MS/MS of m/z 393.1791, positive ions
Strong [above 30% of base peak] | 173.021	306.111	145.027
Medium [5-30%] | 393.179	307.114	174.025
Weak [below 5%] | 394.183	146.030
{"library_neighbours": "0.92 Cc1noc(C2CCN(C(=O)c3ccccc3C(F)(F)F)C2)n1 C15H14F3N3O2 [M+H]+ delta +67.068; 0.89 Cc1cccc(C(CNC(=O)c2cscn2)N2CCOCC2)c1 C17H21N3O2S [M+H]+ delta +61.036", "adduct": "[M+H]+", "formula": "C21H23F3N2O2", "precursor_ion": "C21H24F3N2O2+", "name": "N-[1-(morpholin-4-yl)-1-phenylpropan-2-yl]-3-(trifluoromethyl)benzamide", "smiles": "CC(NC(=O)c1cccc(C(F)(F)F)c1)C(c1ccccc1)N1CCOCC1", "instrument": "Bruker timsTOF Pro 2", "collision_energy": "20/40/60 eV combined", "ccs": "190.9"}
